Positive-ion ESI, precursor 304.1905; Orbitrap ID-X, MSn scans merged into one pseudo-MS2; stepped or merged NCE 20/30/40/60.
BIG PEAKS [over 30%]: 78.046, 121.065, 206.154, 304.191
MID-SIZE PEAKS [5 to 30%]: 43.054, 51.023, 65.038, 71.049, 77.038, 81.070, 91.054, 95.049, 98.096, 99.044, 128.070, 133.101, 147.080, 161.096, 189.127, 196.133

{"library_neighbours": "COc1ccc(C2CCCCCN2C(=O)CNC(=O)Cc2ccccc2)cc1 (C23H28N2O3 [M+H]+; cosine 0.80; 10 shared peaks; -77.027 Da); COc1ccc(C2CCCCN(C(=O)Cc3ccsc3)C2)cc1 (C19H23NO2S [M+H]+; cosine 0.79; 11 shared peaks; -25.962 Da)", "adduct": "[M+H]+", "formula": "C18H25NO3", "smiles": "COc1ccc(C2CCCCN(C(=O)C3CCOC3)C2)cc1"}
